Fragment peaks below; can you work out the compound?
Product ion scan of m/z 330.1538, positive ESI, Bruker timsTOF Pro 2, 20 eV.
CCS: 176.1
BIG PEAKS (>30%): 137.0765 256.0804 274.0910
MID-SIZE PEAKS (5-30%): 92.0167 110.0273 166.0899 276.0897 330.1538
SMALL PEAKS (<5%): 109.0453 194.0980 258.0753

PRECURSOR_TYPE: [M+H]+
Which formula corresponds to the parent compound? C16H24FNO3S
Suggested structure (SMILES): O=S(=O)(CCNC(=O)C(C)(C)c1ccc(F)cc1)C(C)(C)C
